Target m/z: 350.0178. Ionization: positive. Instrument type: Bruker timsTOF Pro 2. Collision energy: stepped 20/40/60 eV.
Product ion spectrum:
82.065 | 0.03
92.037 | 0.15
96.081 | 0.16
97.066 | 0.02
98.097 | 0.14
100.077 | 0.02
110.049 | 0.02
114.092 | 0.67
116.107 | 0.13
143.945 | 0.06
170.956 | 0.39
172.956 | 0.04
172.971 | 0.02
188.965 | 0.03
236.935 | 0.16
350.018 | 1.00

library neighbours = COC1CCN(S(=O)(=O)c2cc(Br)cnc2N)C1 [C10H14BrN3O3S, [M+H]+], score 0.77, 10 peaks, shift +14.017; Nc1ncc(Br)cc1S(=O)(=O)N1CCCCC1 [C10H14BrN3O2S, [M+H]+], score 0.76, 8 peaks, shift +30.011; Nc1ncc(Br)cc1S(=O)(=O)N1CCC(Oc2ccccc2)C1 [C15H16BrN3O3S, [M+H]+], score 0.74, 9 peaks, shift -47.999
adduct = [M+H]+
formula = C11H16BrN3O3S
fragments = 236.935 C5H6BrN2O2S+, 170.956 C5H4BrN2+, 114.092 C6H12NO+, 96.081 C6H10N+, 92.037 C5H4N2+
smiles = CC1CN(S(=O)(=O)c2cc(Br)cnc2N)CC1CO
